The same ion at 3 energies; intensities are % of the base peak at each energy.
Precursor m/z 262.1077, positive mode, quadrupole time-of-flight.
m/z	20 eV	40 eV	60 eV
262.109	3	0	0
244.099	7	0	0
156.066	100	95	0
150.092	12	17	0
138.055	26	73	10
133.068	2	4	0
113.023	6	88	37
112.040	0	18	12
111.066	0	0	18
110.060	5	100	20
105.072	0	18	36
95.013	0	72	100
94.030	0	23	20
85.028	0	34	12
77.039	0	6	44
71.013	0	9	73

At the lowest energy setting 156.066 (C7H10NO3+) is the base peak; at the highest, 95.013 (C5H3O2+) is.
ADDUCT	[M+H]+
FRAGMENTS	156.066 C7H10NO3+; 150.092 C9H12NO+; 138.055 C7H8NO2+; 113.023 C5H5O3+; 112.040 C5H6NO2+; 111.066 C6H9NO+; 110.060 C6H8NO+; 95.013 C5H3O2+
FORMULA	C14H15NO4
SMILES	O=C(O)C1CC1C(=O)N1CCOc2ccccc2C1
